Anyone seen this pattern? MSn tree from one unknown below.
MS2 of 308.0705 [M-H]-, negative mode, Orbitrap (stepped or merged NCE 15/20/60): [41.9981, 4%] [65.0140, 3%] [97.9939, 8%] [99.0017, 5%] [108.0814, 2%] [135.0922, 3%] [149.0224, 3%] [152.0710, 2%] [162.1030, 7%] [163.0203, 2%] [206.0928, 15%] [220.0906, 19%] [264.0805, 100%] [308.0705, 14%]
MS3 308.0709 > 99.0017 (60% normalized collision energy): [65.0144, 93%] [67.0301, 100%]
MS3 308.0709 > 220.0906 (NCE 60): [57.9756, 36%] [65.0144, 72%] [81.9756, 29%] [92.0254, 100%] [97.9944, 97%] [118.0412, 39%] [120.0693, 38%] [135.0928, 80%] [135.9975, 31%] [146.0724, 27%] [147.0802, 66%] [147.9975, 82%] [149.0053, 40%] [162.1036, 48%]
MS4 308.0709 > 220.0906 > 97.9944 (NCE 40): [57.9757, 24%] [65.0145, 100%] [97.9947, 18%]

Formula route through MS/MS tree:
C13H14N3O4S- -(C2O4)-> C11H14N3S-
{"formula": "C13H15N3O4S", "smiles": "CC(C)CC(NC(=O)c1cnc2sccn2c1=O)C(=O)O"}
